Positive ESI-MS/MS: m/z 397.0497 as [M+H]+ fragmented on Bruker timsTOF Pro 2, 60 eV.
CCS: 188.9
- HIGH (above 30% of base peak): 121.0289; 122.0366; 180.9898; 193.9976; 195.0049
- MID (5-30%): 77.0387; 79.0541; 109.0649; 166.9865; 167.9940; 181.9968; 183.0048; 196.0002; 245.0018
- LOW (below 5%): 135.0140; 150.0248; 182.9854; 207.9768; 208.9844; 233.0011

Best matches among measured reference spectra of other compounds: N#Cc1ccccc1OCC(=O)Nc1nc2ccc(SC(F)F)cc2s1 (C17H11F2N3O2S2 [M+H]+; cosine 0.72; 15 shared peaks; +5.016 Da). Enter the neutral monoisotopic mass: 396.0414. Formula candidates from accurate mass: C17H14F2N2O3S2 (+2.6 ppm), C17H15ClFN2O4P (-4.5 ppm), C21H13ClO6 (+6.0 ppm); 239 CHNOPSFCl formulas within 10 ppm. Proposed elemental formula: C17H14F2N2O3S2. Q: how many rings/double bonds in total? 11. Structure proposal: COc1ccccc1OCC(=O)Nc1nc2ccc(SC(F)F)cc2s1. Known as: N-{6-[(difluoromethyl)sulfanyl]-1,3-benzothiazol-2-yl}-2-(2-methoxyphenoxy)acetamide.
